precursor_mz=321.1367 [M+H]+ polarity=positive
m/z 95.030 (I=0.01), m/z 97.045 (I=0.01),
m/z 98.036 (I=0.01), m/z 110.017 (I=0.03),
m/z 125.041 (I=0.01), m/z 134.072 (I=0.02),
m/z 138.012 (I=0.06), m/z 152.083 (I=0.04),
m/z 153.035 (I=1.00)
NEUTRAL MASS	320.1285
CANDIDATE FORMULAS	C15H17FN4O3 (+3.0 ppm), C15H25FO2S2 (+4.4 ppm), C11H21F4N2O2P (+5.5 ppm), C12H23F3O4S (+7.8 ppm); 50 CHNOPSFCl formulas within 10 ppm
FORMULA	C15H17FN4O3
FRAGMENTS	153.035 C8H6FO2+
SMILES	COc1cccc(F)c1C(=O)NCC1CCC(c2ncn[nH]2)O1
INSTRUMENT	Bruker timsTOF Pro 2
COLLISION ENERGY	40 eV
CCS	171.9
